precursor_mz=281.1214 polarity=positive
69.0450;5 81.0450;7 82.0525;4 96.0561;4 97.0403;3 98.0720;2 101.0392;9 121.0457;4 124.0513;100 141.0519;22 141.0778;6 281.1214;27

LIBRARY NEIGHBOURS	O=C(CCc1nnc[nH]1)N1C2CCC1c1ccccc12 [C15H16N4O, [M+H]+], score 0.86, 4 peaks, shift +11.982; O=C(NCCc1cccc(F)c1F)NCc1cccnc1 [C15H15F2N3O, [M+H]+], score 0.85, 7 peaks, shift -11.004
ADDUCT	[M+H]+
FORMULA	C13H14F2N4O
FRAGMENTS	141.0778 C5H9N4O+; 141.0519 C8H7F2+; 124.0513 C5H6N3O+; 81.0450 C4H5N2+; 69.0450 C3H5N2+
RDBE	8
SMILES	CC(NC(=O)Nc1cnn(C)c1)c1ccc(F)c(F)c1
INSTRUMENT	Bruker timsTOF Pro 2
COLLISION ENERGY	20/40/60 eV combined
CCS	168.8
